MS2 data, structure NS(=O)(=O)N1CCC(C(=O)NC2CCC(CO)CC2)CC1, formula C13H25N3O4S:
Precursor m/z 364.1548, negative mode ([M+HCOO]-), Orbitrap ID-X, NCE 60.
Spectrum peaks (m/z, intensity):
s (above 30% of base peak): m/z 77.965 [NO2S-], 127.087 [C6H11N2O-], 221.165 [C13H21N2O-], 239.176 [C13H23N2O2-]
m (5-30%): m/z 44.998, 94.992 [H3N2O2S-]
w (below 5%): m/z 41.998 [CNO-], 79.981 [H2NO2S-], 110.061 [C6H8NO-], 153.103 [C8H13N2O-], 219.149 [C13H19N2O-], 237.160 [C13H21N2O2-]
